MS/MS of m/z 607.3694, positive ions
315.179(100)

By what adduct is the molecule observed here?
[2M+Na]+
Which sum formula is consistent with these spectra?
C15H24N4O2
Fragment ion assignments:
315.179 C15H24N4NaO2+
Instrument:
Bruker timsTOF Pro 2
Collision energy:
stepped 20/40/60 eV
Collision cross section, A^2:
248.3
